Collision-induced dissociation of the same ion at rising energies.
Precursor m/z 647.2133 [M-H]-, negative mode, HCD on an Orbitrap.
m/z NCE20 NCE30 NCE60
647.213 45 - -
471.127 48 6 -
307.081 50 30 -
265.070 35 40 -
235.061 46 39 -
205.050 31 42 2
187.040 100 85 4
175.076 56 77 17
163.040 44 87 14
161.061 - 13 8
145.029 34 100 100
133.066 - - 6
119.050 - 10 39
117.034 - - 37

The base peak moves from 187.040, C11H7O3-, at the lowest energy to 145.029, C9H5O2-, at the highest.
1. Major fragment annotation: 471.127 C24H23O10-, 307.081 C15H15O7-, 265.070 C13H13O6-, 235.061 C12H11O5-, 205.050 C11H9O4-, 187.040 C11H7O3-, 175.076 C11H11O2-, 163.040 C9H7O3-
2. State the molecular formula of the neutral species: C35H36O12
3. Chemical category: Hydroxycinnamic acids and derivatives
4. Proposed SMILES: c1(C=CC(=O)OC2C(COC(=O)C=Cc3ccc(O)cc3)OC(OC3Cc4cc(O)cc(O)c4C(C)C3)C(O)C2O)ccc(O)cc1
5. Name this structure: feroxin B
